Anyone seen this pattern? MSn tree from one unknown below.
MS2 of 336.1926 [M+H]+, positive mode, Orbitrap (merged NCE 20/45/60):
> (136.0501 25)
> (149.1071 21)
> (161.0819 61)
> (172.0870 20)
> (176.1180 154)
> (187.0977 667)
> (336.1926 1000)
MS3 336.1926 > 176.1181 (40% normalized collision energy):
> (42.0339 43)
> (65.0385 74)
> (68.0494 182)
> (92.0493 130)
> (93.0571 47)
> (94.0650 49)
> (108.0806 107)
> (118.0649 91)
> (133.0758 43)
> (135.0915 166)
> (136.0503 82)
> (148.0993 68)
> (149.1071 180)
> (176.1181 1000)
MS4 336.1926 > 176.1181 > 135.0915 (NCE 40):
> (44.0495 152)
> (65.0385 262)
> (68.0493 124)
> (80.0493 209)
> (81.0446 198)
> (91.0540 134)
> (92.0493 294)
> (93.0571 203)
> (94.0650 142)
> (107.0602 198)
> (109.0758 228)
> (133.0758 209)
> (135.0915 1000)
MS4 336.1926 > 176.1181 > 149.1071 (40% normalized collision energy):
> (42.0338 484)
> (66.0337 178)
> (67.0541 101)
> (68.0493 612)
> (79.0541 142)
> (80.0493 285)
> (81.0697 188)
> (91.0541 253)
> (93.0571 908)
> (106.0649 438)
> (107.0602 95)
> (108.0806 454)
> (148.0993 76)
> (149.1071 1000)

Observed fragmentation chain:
C18H22N7+ -(C8H8N4)-> C10H14N3+ -(C2H3N)-> C8H11N2+
C18H22N7+ -(C8H8N4)-> C10H14N3+ -(CHN)-> C9H13N2+
Chemical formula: C18H21N7. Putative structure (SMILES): Cc1nc(C2CC2)cc(N2CCN(c3nccn4nccc34)CC2)n1.
